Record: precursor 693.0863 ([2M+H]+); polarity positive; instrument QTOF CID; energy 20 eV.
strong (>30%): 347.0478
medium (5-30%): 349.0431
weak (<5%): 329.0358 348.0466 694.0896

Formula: C13H15ClN2O5S
